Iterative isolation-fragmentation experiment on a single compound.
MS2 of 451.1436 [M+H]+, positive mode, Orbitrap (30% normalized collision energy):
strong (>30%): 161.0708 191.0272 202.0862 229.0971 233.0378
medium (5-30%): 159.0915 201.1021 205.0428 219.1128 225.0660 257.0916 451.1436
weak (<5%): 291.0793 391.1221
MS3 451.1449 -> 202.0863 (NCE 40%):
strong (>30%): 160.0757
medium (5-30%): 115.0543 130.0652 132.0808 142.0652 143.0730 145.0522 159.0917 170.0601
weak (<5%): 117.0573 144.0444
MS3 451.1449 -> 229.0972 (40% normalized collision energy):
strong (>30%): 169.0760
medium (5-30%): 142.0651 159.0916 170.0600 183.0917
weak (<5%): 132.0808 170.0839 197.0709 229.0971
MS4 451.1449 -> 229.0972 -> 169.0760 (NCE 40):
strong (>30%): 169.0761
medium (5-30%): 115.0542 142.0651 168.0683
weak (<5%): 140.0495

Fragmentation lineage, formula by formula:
C23H23N4O4S+ -(C11H11N3O2S)-> C12H12NO2+
C23H23N4O4S+ -(C10H10N2O2S)-> C13H13N2O2+ -(C2H4O2)-> C11H9N2+
{"formula": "C23H22N4O4S", "smiles": "C(=O)(OC)C(Cc1c[nH]c2ccccc12)NC(=O)CSCc1nc(=O)c2ccccc2[nH]1"}
